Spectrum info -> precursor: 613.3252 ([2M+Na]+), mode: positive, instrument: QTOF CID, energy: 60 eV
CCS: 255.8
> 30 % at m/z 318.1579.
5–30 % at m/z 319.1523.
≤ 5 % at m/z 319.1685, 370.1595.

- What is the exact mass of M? 295.1685
- Anyone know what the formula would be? C18H21N3O
